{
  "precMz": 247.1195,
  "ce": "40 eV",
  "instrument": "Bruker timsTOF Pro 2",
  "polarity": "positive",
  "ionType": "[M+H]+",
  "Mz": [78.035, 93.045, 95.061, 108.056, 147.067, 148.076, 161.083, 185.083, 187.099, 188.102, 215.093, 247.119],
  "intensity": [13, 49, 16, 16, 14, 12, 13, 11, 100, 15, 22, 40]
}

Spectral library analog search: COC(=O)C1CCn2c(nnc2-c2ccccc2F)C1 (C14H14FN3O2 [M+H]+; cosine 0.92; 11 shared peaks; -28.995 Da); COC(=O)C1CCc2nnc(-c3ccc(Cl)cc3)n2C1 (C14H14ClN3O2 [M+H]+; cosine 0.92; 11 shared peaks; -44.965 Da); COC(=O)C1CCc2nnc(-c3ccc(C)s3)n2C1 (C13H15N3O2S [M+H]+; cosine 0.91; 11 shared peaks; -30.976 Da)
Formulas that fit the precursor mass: C7H17F3N4S (-1.5 ppm), C12H14N4O2 (+2.2 ppm), C9H15FN4O3 (-2.4 ppm), C7H15ClN8 (+5.7 ppm); 11 CHNOPSFCl formulas within 10 ppm
From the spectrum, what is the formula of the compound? C12H14N4O2
Q: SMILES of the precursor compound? COC(=O)C1CCc2nnc(-c3ccc[nH]3)n2C1
Name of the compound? methyl 3-(1H-pyrrol-2-yl)-5H,6H,7H,8H-[1,2,4]triazolo[4,3-a]pyridine-6-carboxylate
